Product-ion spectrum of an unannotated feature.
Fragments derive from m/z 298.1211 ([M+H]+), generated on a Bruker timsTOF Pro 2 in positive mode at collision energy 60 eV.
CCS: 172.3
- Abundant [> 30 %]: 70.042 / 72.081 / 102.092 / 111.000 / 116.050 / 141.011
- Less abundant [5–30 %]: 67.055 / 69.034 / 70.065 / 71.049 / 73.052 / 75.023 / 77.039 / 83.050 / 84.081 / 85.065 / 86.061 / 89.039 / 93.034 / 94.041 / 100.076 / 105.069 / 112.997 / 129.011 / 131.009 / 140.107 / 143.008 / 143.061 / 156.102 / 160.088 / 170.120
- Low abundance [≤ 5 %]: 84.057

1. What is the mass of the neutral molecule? 297.1132
2. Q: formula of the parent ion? C15H21ClNO3+
3. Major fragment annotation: 116.050 C8H6N+, 111.000 C6H4Cl+, 102.092 C5H12NO+, 72.081 C4H10N+, 70.042 C4H6O+
4. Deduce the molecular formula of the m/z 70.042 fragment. C4H6O+
5. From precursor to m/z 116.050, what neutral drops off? C7H15ClO3
6. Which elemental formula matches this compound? C15H20ClNO3
7. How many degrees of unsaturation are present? 6
8. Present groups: amide, benzene ring, aryl chloride
9. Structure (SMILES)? CC(C)(Oc1cccc(Cl)c1)C(=O)NCC1CCOC1
